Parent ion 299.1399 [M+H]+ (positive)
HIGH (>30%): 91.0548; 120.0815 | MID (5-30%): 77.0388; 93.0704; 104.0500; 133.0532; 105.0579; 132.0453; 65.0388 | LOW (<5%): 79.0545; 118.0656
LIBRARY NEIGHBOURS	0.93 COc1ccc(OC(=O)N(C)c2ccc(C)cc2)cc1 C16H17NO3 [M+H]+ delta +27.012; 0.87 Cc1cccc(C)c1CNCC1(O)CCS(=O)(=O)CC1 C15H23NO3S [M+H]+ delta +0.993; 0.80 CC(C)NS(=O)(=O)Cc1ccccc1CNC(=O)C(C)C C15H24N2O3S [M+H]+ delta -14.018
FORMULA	C17H18N2O3
DIAGNOSTIC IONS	77.0388 = phenyl
SMILES	c1(C)ccc(N(C)C(=O)Oc2ccc(NC(C)=O)cc2)cc1
INSTRUMENT	Bruker timsTOF Pro 2
COLLISION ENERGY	60 eV
CCS	177.6
